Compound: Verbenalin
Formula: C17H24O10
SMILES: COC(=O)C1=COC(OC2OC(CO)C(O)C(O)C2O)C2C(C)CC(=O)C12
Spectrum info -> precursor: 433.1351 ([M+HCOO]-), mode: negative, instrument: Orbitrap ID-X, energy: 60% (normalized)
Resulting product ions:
- >30%: 44.9977,101.0239
- 5-30%: 59.0133,68.9977,71.0133,121.0653
- <5%: 89.0239,137.0602,165.0550,193.0498
